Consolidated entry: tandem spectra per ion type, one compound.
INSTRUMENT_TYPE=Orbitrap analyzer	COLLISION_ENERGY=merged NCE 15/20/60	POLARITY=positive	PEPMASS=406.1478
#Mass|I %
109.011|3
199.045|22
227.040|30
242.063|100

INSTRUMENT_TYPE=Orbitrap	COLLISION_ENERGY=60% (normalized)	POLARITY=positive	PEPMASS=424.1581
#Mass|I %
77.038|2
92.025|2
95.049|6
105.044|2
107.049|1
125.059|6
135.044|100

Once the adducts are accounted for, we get 423.1511 from 406.1478 as [M+H-H2O]+; 423.1508 from 424.1581 as [M+H]+.
FORMULA: C24H25NO4S
FRAGMENTS: from the [M+H-H2O]+ precursor, 242.063 C14H12NOS+
SMILES: COc1ccc(C(=O)CC(Sc2ccccc2N)c2ccc(OC)c(OC)c2)cc1
